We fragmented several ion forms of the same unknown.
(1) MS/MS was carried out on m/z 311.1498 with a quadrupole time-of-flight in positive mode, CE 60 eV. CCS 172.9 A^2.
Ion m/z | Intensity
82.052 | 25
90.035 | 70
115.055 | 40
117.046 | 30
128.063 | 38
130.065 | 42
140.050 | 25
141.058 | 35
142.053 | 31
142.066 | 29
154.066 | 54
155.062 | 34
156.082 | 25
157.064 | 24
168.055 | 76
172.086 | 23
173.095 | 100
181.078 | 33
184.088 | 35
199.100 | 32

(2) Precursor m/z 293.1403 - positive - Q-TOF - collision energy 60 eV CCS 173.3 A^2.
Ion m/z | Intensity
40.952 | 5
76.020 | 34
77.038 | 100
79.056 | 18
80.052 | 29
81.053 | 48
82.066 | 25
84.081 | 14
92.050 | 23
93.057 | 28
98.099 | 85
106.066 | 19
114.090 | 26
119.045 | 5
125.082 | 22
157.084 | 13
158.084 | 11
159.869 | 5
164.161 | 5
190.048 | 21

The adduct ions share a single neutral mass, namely 310.1425 from 311.1498 as [M+H]+, 310.1436 from 293.1403 as [M+H-H2O]+.
{"formula": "C17H18N4O2", "fragments": "from the [M+H-H2O]+ precursor, 93.057 C6H7N+; 92.050 C6H6N+; 82.066 C5H8N+; 77.038 C6H5+; 76.020 C5H2N+", "name": "[5-({[3-(3-cyclopropyl-1H-1,2,4-triazol-5-yl)phenyl]amino}methyl)furan-2-yl]methanol", "smiles": "c1ccc(NCc2ccc(CO)o2)cc1-c1nc(C2CC2)n[nH]1"}
